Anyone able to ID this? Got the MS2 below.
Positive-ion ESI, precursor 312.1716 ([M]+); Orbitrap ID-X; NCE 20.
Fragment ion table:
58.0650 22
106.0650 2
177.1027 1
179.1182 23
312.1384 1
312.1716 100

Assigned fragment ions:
179.1182 C10H15N2O+, 58.0650 C3H8N+
Interpret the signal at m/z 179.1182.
C10H15N2O+
Loss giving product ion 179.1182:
C8H7NO
Give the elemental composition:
C18H22N3O2+
Structure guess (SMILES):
c1ccccc1NC(=O)C[N+](C)(C)CC(=O)Nc1ccccc1
Which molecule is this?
Carcainium
